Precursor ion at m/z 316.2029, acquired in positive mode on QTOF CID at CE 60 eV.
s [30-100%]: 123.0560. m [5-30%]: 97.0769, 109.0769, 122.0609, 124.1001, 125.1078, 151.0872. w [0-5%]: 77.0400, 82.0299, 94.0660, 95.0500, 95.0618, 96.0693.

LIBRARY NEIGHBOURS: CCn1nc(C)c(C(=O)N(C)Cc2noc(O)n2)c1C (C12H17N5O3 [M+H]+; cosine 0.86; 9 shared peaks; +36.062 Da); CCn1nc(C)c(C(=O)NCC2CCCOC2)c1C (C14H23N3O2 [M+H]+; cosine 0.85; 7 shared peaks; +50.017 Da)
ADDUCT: [M+H]+
CANDIDATE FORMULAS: C18H25N3O2 (+3.0 ppm), C12H27F2N3O4 (-4.2 ppm), C15H29N3O2S (-7.7 ppm); 19 CHNOPSFCl formulas within 10 ppm
FORMULA: C18H25N3O2
DIAGNOSTIC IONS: 77.0400 = phenyl
SMILES: CCn1nc(C)c(C(=O)Nc2ccc(OC(C)C)cc2C)c1C
